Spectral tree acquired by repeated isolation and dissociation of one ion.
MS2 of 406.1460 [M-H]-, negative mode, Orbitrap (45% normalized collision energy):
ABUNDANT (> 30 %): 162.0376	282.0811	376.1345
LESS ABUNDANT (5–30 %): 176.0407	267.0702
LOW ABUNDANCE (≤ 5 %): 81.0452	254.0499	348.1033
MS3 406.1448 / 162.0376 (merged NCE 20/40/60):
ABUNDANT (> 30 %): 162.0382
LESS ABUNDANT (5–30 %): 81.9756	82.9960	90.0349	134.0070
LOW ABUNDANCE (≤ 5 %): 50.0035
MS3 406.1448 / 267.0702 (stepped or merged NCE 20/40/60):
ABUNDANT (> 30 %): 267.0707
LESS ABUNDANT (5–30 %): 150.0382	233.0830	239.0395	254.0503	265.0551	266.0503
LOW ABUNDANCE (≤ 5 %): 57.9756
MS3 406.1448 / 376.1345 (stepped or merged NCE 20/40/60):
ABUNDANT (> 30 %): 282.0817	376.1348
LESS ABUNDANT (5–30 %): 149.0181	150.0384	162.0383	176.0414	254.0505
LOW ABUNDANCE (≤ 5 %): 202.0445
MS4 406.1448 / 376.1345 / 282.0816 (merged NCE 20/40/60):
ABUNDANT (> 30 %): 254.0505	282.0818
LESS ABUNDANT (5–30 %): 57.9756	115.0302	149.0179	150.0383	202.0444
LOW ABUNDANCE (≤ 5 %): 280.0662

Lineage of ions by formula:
C20H20N7OS-, minus C6H9N3O gives C14H11N4S-
C20H20N7OS-, minus CH2O gives C19H18N7S-, minus C5H6N2 gives C14H12N5S-
Suggest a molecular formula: C20H21N7OS. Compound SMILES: Cn1cc(C(CO)Nc2nc(-c3cnccn3)nc3sc4c(c23)CCCC4)cn1.
